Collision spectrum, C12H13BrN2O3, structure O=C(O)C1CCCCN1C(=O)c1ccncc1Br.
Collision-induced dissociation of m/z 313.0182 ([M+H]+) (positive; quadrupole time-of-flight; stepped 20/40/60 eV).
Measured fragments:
# ProductMz	RA	assignment
78.0349	6	C5H4N+
79.0423	9	C5H5N+
82.0661	5	C5H8N+
84.0820	7	C5H10N+
128.0715	5	C6H10NO2+
133.0735	2
133.0780	3	C8H9N2+
144.0820	2
147.0553	4	C8H7N2O+
157.9600	55	C5H5BrN+
161.1080	6	C10H13N2+
171.0927	3	C11H11N2+
173.1083	3	C11H13N2+
185.9542	9	C6H5BrNO+
189.1018	7	C11H13N2O+
201.9492	5
313.0186	100	C12H14BrN2O3+
CCS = 161.9
